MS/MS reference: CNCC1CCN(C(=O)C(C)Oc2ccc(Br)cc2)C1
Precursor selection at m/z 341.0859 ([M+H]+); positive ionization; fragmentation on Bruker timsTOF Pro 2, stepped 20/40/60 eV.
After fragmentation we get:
intense, >30% | 341.086
moderate, 5-30% | 82.066, 83.073, 84.081, 120.058, 126.092, 127.099, 139.100, 154.950, 198.976, 323.076
faint, <5% | 91.055, 96.081, 115.124, 170.142, 170.981
CCS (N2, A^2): 164.6
